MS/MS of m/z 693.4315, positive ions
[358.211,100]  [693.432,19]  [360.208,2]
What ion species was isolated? [2M+Na]+
State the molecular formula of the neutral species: C18H29N3O3
Double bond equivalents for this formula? 6
MS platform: Bruker timsTOF Pro 2
Collision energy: 20 eV
CCS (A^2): 265.3
